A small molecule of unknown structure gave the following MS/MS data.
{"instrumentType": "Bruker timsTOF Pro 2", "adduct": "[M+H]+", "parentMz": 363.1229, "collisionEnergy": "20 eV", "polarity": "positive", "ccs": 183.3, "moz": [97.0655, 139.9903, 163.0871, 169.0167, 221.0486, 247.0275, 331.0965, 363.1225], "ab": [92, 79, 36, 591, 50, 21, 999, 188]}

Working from [M+H]+: M = 363.1229 - 1.0073 = 362.1156 Da.
At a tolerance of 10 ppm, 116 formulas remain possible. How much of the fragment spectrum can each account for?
C15H18N6O3S -1.3 ppm, 100%
C12H16F2N6O5 +1.7 ppm, 100%
C14H22N2O7S +2.4 ppm, 100%
C17H19ClN4O3 +2.9 ppm, 100%
C16H19N4O4P +3.4 ppm, 100%
Coverage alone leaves C17H19ClN4O3 and C15H18N6O3S tied. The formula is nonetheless C17H19ClN4O3 (+2.9 ppm, RDBE 10).
Key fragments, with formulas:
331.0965 C16H16ClN4O2+, loss of methanol (CH4O)
221.0486 C11H10ClN2O+, loss of C6H10N2O2
169.0167 C7H6ClN2O+, loss of C10H14N2O2
163.0871 C9H11N2O+, loss of C8H9ClN2O2
139.9903 C6H3ClNO+, loss of C11H17N3O2
97.0655 C6H9O+, loss of C11H11ClN4O2
Fragments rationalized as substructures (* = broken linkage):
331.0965 *C1(c2nc(C3CC3)no2)CCN(C(=O)c2ccc(Cl)cn2)CC1
221.0486 *C1(*)CCN(C(=O)c2ccc(Cl)cn2)CC1
139.9903 *C(=O)c1ccc(Cl)cn1
Best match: COC1(c2nc(C3CC3)no2)CCN(C(=O)c2ccc(Cl)cn2)CC1 [C17H19ClN4O3]
